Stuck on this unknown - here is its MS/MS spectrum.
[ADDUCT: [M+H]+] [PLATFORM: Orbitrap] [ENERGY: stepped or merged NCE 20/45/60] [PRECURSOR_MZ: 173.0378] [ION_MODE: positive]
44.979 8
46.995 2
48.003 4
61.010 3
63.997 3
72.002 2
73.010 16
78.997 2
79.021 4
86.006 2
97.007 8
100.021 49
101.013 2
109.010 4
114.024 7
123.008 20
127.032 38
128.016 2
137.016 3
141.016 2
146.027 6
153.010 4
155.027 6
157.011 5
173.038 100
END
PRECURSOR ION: C6H9N2O2S+
FRAGMENTS: 127.032 C5H7N2S+, 114.024 C4H6N2S+, 100.021 C4H6NS+
NEUTRAL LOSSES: CH2O2 (formic acid (or H2O + CO)) to 127.032
FORMULA: C6H8N2O2S
GROUPS: carboxylic acid, thiazole
SMILES: Cc1csc(NCC(=O)O)n1
